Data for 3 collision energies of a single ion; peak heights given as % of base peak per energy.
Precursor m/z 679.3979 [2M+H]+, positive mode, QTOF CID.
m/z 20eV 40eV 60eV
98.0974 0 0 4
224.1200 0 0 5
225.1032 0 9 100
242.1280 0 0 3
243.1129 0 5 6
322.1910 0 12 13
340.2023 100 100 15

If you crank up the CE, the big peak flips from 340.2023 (C20H26N3O2+) to 225.1032 (C14H13N2O+).
fragments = 340.2023 C20H26N3O2+, 322.1910 C20H24N3O+, 225.1032 C14H13N2O+
formula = C20H25N3O2
smiles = Cc1ccccc1-n1nc(C(=O)NC2CCCCC2O)c2c1CCC2
